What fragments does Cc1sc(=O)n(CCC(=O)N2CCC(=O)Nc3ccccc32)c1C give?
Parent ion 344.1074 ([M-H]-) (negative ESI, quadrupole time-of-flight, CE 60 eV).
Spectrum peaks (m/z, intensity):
strong (>30%): 128.018 133.041
medium (5-30%): 117.046
weak (<5%): 85.013 143.060 161.072
Ion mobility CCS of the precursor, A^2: 175.0
